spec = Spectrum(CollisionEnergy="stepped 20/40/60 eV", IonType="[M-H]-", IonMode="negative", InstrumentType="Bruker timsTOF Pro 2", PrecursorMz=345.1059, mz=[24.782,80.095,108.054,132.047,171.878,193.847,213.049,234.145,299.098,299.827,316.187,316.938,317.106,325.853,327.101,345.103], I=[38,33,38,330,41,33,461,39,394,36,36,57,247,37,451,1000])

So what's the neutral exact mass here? 346.1129. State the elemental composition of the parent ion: C18H15F2N2O3-. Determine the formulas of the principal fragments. 299.098 C17H13F2N2O-, 213.049 C9H7F2N2O2-. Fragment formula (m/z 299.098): C17H13F2N2O-. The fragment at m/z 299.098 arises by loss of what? CH2O2. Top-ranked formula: C18H16F2N2O3. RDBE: 11. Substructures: amide, alcohol, benzene ring, aryl fluoride. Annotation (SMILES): O=C(CNC(=O)c1cc(F)cc(F)c1)NC1c2ccccc2CC1O.
